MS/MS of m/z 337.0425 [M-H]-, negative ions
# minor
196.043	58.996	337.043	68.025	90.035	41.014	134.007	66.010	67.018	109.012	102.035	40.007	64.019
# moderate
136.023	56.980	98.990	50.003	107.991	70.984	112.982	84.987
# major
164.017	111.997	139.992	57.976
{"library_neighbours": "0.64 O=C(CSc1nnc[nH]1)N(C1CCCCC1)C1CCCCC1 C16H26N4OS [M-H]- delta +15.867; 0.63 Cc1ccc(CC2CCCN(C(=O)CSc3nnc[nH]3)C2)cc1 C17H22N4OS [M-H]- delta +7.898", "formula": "C13H14N4O3S2", "fragments": "164.017 C8H6NOS-, 139.992 C4H2N3OS-, 111.997 C3H2N3S-", "rdbe": "9", "groups": "ester, amide, methoxy, thioether, thiophene", "smiles": "c1(C(=O)OC)c(NC(=O)CSc2ncn[nH]2)sc2c1CCC2", "instrument": "Orbitrap ID-X, MSn scans merged into one pseudo-MS2", "collision_energy": "merged NCE 20/30/40/60"}
